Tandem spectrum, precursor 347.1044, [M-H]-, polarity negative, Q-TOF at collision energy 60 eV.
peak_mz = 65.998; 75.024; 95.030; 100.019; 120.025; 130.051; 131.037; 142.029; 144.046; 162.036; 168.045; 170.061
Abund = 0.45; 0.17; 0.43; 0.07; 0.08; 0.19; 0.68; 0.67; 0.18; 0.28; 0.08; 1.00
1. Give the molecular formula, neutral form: C17H17FN2O5
2. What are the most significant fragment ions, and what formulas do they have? 170.061 C11H8NO-; 162.036 C9H5FNO-; 144.046 C9H6NO-; 142.029 C9H4NO-; 130.051 C5H8NO3-; 95.030 C6H4F-; 75.024 C6H3-; 65.998 C3NO-
3. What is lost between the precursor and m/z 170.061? C6H8FNO4
4. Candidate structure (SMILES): O=C(O)C1COCCN1C(=O)CCc1ncc(-c2ccccc2F)o1
